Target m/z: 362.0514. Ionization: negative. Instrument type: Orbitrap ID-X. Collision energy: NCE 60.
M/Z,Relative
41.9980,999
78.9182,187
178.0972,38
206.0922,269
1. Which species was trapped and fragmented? [M-H]-
2. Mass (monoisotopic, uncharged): 363.0582
3. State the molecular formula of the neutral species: C16H18BrN3O2
4. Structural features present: lactam; urea; benzene ring; aryl bromide
5. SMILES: CC(C)CN1CC2=C(C1=O)C(c1ccc(Br)cc1)NC(=O)N2
